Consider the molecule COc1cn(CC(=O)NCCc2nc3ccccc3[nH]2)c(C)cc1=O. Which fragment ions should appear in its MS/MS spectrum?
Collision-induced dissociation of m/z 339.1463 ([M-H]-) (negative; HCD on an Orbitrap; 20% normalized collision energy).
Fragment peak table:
#mz|Relative|label
339.1463|100.0|C18H19N4O3-
281.1409|21.9|C16H17N4O-
200.0833|2.1|C11H10N3O-
195.0777|4.3|C9H11N2O3-
160.0882|10.6|C9H10N3-
143.0617|8.7|C9H7N2-
